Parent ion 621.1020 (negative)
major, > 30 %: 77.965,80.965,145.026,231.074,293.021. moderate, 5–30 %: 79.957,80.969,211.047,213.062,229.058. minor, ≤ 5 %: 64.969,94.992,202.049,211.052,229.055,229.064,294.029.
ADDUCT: [2M-H]-
NEUTRAL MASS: 311.0551
FORMULA: C10H12F3N3O3S
PRECURSOR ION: C20H23F6N6O6S2-
RDBE: 5
GROUPS: amide; sulfonamide; benzene ring; trifluoromethyl
SMILES: NS(=O)(=O)NCCNC(=O)c1ccc(C(F)(F)F)cc1
NAME: N-[2-(sulfamoylamino)ethyl]-4-(trifluoromethyl)benzamide
INSTRUMENT: Bruker timsTOF Pro 2
COLLISION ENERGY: 60 eV
CCS: 224.3
